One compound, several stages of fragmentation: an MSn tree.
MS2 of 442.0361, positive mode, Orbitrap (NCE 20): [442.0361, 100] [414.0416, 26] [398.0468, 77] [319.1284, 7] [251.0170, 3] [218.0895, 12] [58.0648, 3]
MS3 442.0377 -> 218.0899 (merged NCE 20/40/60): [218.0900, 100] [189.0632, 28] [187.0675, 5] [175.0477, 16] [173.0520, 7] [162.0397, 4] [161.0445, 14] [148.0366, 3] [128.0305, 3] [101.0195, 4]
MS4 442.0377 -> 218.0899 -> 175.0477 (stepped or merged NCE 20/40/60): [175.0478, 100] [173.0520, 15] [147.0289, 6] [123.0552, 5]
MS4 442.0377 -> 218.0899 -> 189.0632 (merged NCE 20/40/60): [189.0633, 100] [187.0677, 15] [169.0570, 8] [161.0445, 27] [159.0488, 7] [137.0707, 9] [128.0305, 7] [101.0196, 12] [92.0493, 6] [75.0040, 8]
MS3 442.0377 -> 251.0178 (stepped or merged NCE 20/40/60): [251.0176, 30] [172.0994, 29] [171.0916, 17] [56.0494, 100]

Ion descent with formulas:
C18H16BrF3N3O2+ -(C9H5BrO2)-> C9H11F3N3+ -(C2H5N)-> C7H6F3N2+
C18H16BrF3N3O2+ -(C9H5BrO2)-> C9H11F3N3+ -(CH3N)-> C8H8F3N2+
C18H16BrF3N3O2+ -(C7H4F3NO2)-> C11H12BrN2+
adduct	[M+H]+
formula	C18H15BrF3N3O2
smiles	O=C(Cc1ccccc1Br)N1CCN(c2ccnc(C(F)(F)F)c2)C(=O)C1
name	4-[2-(2-Bromophenyl)acetyl]-1-[2-(trifluoromethyl)pyridin-4-yl]piperazin-2-one
